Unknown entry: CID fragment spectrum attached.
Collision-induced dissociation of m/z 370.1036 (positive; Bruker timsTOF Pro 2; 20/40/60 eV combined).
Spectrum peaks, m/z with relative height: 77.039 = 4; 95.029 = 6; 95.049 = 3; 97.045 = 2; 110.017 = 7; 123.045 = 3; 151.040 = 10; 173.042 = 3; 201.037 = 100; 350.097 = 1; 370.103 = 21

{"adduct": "[M+H]+", "formula": "C16H17F2N3O3S", "groups": "amide; methoxy; benzene ring; piperazine; thiazole", "smiles": "s1ccnc1N1CCN(C(=O)c2ccc(OC)c(OC(F)F)c2)CC1"}
